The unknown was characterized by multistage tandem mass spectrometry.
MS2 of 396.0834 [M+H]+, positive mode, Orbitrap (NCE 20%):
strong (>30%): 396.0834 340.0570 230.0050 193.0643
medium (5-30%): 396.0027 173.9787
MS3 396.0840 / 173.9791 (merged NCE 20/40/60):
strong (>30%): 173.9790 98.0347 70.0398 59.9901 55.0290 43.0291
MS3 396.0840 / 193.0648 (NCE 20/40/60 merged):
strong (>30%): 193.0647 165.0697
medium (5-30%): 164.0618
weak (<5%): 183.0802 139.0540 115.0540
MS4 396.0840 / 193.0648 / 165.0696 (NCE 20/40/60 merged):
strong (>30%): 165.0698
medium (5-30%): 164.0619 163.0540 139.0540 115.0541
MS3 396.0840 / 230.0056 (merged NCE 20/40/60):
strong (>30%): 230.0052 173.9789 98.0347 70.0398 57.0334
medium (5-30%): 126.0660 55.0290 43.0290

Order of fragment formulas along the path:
C20H18N3O2S2+, minus C16H14O gives C4H4N3OS2+
C20H18N3O2S2+, minus C6H9N3OS2 gives C14H9O+, minus CO gives C13H9+
C20H18N3O2S2+, minus C13H10 gives C7H8N3O2S2+
1. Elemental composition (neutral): C20H17N3O2S2
2. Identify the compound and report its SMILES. C(=O)(CC)Nc1nnc(SCC(=O)c2ccc3c(c2)Cc2ccccc2-3)s1
3. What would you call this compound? N-(5-{[2-(9H-fluoren-2-yl)-2-oxoethyl]sulfanyl}-1,3,4-thiadiazol-2-yl)propanamide
